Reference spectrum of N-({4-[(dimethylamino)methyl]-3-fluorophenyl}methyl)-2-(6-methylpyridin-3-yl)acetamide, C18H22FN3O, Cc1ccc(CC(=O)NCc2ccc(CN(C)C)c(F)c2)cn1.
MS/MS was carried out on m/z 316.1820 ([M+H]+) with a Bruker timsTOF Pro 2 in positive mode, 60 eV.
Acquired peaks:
106.065 <1000>(C7H8N+) 134.060 <426>(C8H8NO+) 77.038 <285>(C6H5+) 91.055 <254>(C7H7+) 109.045 <220>(C7H6F+) 79.054 <201> 118.065 <130>(C8H8N+) 111.060 <114>(C7H8F+) 123.060 <107>(C8H8F+) 138.071 <75>(C8H9FN+) 92.054 <51> 117.058 <41>(C8H7N+) 137.064 <25>(C8H8FN+) 95.029 <22>(C6H4F+)
CCS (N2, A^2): 164.4
